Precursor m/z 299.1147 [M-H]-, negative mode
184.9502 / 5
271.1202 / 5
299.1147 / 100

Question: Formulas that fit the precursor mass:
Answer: C15H16N4O3 (-0.9 ppm), C10H17ClN8O (+2.0 ppm), C14H20O7 (+3.6 ppm); 20 CHNOPSFCl formulas within 5 ppm
Question: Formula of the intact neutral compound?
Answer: C15H16N4O3
Question: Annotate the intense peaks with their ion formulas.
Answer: 271.1202 C14H15N4O2-
Question: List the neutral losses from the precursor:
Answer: CO (carbon monoxide) to 271.1202
Question: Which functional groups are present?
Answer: amide; lactam; benzene ring; pyrazole
Question: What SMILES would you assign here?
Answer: CC(C)n1cc(NC(=O)c2ccc3c(c2)NC(=O)CO3)cn1
Question: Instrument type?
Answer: Orbitrap ID-X
Question: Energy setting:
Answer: 20% (normalized)
